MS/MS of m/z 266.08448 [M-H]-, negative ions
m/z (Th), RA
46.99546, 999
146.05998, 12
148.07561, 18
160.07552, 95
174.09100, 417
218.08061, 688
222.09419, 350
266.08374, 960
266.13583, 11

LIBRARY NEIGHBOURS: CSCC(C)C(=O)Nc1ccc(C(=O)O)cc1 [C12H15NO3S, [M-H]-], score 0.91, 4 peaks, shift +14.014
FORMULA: C13H17NO3S
FRAGMENTS: 218.08061 C12H12NO3-, 174.09100 C11H12NO-, 46.99546 CH3S-
NEUTRAL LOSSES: CH4S (methanethiol) to 218.08061
SMILES: CSCCC(NC(=O)c1ccc(C)cc1)C(=O)O
INSTRUMENT: Orbitrap ID-X
COLLISION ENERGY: 20% (normalized)
